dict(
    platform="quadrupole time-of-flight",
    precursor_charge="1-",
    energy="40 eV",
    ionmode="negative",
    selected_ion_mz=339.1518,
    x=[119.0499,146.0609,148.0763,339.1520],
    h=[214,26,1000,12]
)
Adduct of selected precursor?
[M-H]-
Formulas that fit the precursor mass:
C20H21FN2O2 (+1.1 ppm), C12H22F6N2O2 (+1.6 ppm), C12H28N4O3S2 (-3.5 ppm), C15H30ClO4P (+6.0 ppm); 44 CHNOPSFCl formulas within 10 ppm
Formula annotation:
C20H21FN2O2
SMILES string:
O=C(NC1CC(c2ccccc2F)C1)N1CCc2ccc(O)cc2C1
